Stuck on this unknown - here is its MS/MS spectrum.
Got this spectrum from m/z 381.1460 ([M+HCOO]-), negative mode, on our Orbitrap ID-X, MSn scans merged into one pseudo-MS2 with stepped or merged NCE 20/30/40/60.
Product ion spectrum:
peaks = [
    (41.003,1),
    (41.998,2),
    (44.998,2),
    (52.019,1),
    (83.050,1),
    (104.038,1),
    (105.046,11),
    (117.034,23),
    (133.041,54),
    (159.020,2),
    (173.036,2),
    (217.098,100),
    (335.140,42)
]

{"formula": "C20H20N2O3", "smiles": "CC(C)CC(=O)Nc1ccc(NC(=O)c2cc3ccccc3o2)cc1"}
